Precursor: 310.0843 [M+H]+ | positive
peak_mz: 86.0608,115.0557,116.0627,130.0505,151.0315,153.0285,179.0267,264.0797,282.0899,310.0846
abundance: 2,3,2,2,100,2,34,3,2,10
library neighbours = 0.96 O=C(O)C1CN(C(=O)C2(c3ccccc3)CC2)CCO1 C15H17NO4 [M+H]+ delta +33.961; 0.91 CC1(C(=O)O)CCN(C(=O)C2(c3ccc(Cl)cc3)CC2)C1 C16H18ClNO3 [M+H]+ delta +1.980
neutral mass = 309.0768
candidate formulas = C15H16ClNO4 (+0.8 ppm), C8H16ClN7O2S (-1.4 ppm), C16H11F4NO (-2.1 ppm), C10H16FN3O5S (-7.9 ppm); 54 CHNOPSFCl formulas within 10 ppm
formula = C15H16ClNO4
smiles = O=C(O)C1CN(C(=O)C2(c3ccc(Cl)cc3)CC2)CCO1
instrument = Bruker timsTOF Pro 2
collision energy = 20 eV
ccs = 167.6
